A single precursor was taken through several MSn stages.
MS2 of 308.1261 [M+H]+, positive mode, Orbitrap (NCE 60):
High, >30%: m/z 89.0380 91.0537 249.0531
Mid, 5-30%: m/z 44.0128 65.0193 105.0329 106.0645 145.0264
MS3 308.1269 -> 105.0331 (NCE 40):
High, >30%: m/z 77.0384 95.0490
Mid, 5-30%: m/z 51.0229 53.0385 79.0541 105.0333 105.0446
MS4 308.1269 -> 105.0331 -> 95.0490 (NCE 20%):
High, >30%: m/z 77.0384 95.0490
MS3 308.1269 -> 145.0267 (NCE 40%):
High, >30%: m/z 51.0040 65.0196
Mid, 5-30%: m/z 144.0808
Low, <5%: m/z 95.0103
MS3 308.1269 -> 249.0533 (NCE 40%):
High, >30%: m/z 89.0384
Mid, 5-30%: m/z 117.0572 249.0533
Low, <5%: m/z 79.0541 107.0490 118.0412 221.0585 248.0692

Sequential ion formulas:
C14H18F4NO2+ -(C7H13F4NO)-> C7H5O+
C14H18F4NO2+ -(C10H13NO)-> C4H5F4O+
C14H18F4NO2+ -(C3H9N)-> C11H9F4O2+
Q: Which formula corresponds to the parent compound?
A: C14H17F4NO2
Q: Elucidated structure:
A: FC(F)(COCc1ccc(C(=O)NC(C)C)cc1)C(F)F
